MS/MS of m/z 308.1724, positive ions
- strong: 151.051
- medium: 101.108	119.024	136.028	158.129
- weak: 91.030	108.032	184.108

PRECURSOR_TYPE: [M+H]+
Exact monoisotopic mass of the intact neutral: 307.1644
Which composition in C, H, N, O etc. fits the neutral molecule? C14H21N5O3
Product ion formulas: 151.051 C7H7N2O2+, 119.024 C6H3N2O+, 101.108 C5H13N2+
2D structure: CN1CCN(C(=O)CNC(=O)Nc2ccnc(OC)c2)CC1
MS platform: Bruker timsTOF Pro 2
CE: 40 eV
CCS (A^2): 175.8
